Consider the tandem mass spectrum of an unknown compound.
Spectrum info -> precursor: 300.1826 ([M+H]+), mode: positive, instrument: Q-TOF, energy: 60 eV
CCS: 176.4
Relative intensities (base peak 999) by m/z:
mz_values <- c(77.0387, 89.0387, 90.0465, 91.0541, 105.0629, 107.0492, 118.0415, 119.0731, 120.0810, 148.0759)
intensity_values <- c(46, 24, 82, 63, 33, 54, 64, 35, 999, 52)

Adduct [M+H]+ -> M = 300.1826 - 1.0073 = 299.1753 Da
Filtering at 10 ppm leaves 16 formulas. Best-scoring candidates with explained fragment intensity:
C13H22FN5O2 -1.4 ppm, 100%
C16H21N5O +2.4 ppm, 100%
C14H26N3O2P -3.1 ppm, 98%
C15H26ClN3O -3.7 ppm, 92%
C13H25N5OS -8.9 ppm, 100%
Fragment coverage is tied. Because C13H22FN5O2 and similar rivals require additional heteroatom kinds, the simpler C16H21N5O is chosen (+2.4 ppm; RDBE 9).
Annotated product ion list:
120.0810 C8H10N+, loss of C8H12N4O
118.0415 C6H4N3+, loss of C10H18N2O
107.0492 C7H7O+, loss of C9H15N5
91.0541 C7H7+, loss of C9H15N5O; benzyl/tropylium
90.0465 C7H6+, loss of C9H16N5O
Proposed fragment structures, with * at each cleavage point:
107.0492 *C(=O)c1ccc(*)cc1
91.0541 *Cc1ccc(*)cc1
90.0465 *Cc1ccc(*)cc1
Identified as CNC(=O)c1ccc(CN2CCCCC2c2nc[nH]n2)cc1 (molecular formula C16H21N5O).
